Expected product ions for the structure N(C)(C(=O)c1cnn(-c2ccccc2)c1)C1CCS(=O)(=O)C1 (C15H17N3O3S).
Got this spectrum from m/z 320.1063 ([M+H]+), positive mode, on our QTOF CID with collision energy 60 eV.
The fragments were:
strong (>30%): 77.0386 [C6H5+] 116.0501 171.0556 [C10H7N2O+]
medium (5-30%): 89.0386 104.0501 142.0530 143.0605 [C9H7N2+] 144.0442
